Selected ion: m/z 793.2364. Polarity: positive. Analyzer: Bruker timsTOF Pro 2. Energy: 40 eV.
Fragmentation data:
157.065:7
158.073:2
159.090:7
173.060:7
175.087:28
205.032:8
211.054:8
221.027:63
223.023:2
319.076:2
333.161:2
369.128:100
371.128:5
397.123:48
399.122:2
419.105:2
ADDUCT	[2M+H]+
FORMULA	C21H20N2O4S
SMILES	COc1ccc(S(=O)(=O)N2CCNC(=O)C2c2ccccc2)c2ccccc12
